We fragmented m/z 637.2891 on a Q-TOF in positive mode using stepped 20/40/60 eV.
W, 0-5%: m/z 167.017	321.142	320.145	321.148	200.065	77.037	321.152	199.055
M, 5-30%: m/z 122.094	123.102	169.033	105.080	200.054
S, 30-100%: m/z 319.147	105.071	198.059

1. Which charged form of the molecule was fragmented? [2M+H]+
2. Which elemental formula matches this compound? C17H22N2O2S
3. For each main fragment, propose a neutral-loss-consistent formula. 198.059 C9H12NO2S+; 122.094 C8H12N+; 105.071 C8H9+
4. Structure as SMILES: CNS(=O)(=O)c1cccc(C(C)NCc2cccc(C)c2)c1
